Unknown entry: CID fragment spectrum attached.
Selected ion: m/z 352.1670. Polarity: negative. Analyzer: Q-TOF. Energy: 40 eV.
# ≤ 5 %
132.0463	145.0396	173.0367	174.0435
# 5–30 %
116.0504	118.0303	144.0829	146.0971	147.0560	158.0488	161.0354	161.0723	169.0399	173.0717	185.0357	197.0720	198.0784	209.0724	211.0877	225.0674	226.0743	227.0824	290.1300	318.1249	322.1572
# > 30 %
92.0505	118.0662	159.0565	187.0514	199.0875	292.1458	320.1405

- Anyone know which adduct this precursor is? [M-H]-
- Based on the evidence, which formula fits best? C20H23N3O3
- What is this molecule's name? methyl N-(3-{4-[(pyridin-3-yl)methyl]piperidine-1-carbonyl}phenyl)carbamate
- SMILES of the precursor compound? C1CN(C(=O)c2cccc(NC(=O)OC)c2)CCC1Cc1cccnc1
